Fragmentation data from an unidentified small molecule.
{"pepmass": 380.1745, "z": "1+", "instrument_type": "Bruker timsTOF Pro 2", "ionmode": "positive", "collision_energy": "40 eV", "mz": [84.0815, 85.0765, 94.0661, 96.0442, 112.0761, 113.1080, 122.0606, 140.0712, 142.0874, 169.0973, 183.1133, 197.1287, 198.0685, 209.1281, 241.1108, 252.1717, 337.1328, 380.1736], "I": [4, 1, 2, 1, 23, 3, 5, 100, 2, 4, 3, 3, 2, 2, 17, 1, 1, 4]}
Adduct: [M+H]+
Fragments: 241.1108 C12H18ClN2O+, 197.1287 C10H17N2O2+, 169.0973 C8H13N2O2+, 140.0712 C7H10NO2+, 122.0606 C7H8NO+, 113.1080 C6H13N2+, 112.0761 C6H10NO+, 84.0815 C5H10N+
Formula: C19H26ClN3O3
Rdbe: 8
Smiles: CN1CCC(C(=O)N2CCN(CCOc3ccc(Cl)cc3)CC2)CC1=O
Name: 4-{4-[2-(4-chlorophenoxy)ethyl]piperazine-1-carbonyl}-1-methylpiperidin-2-one
